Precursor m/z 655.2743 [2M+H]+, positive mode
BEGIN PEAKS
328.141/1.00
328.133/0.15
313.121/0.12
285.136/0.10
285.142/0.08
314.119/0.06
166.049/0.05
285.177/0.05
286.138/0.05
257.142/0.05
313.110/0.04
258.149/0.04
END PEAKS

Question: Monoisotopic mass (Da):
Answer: 327.1331
Question: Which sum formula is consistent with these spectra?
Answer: C16H17N5O3
Question: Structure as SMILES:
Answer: COc1ccc(C)cc1N1CCn2c1nc1c2c(=O)[nH]c(=O)n1C
Question: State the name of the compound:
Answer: 8-(2-methoxy-5-methylphenyl)-1-methyl-1H,2H,3H,4H,6H,7H,8H-imidazo[1,2-g]purine-2,4-dione
Question: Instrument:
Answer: Bruker timsTOF Pro 2
Question: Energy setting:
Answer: 60 eV
Question: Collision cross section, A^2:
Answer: 274.6
